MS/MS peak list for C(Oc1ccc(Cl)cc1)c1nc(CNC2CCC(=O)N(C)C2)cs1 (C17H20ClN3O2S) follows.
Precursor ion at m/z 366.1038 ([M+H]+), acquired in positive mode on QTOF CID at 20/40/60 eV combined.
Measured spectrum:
(110.006,210)|(111.014,467)|(112.022,199)|(112.076,65)|(113.030,420)|(126.038,86)|(196.066,104)|(208.067,109)|(238.009,241)|(239.109,317)|(366.104,999)
CCS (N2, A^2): 174.7
